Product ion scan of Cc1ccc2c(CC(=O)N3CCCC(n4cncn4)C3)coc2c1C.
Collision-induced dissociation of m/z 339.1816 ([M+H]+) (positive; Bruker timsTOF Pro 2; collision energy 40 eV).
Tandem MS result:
82.0655 : 0.02 <C5H8N+>, 84.0812 : 1.00 <C5H10N+>, 91.0548 : 0.02, 110.0604 : 0.05 <C6H8NO+>, 131.0858 : 0.12 <C10H11+>, 159.0808 : 0.75 <C11H11O+>, 173.0966 : 0.06, 187.0759 : 0.25 <C12H11O2+>, 213.1279 : 0.03, 228.1386 : 0.05 <C15H18NO+>, 242.1540 : 0.03 <C16H20NO+>, 270.1492 : 0.11 <C17H20NO2+>
Ion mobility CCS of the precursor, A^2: 170.2
